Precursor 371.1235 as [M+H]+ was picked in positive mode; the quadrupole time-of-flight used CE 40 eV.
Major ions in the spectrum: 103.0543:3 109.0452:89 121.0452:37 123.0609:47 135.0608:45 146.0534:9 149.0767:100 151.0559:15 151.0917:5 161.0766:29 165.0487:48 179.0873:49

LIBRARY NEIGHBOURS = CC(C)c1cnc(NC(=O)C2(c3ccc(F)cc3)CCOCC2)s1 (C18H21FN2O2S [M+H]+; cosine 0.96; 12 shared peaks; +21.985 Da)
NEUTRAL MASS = 370.1151
CANDIDATE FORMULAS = C20H19FN2O2S (+3.0 ppm), C13H24Cl2N4O4 (-3.3 ppm), C11H18F3N6O3P (+8.7 ppm), C17H21Cl2FN4 (+9.4 ppm); 121 CHNOPSFCl formulas within 10 ppm
FORMULA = C20H19FN2O2S
FRAGMENTS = 179.0873 C11H12FO+, 149.0767 C10H10F+, 135.0608 C9H8F+, 123.0609 C8H8F+, 109.0452 C7H6F+
DIAGNOSTIC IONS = 109.0452 = fluorobenzyl
NAME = N-(1,3-benzothiazol-2-yl)-4-(4-fluorophenyl)-N-methyloxane-4-carboxamide
SMILES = C(=O)(N(C)c1nc2ccccc2s1)C1(c2ccc(F)cc2)CCOCC1
